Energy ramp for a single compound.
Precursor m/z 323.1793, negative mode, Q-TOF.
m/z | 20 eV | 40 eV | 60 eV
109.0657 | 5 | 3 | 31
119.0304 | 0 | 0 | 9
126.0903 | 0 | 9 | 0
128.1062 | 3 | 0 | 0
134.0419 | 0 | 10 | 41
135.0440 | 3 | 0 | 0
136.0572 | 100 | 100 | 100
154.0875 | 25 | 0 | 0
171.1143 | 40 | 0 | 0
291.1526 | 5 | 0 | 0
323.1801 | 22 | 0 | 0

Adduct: [M-H]-
Fragments: 171.1143 C8H15N2O2-; 154.0875 C8H12NO2-; 136.0572 C8H7FN-; 134.0419 C8H5FN-; 109.0657 C7H9O-
Formula: C17H25FN2O3
Smiles: COC(CNC(=O)NC1CCCCC1CO)c1ccc(F)cc1
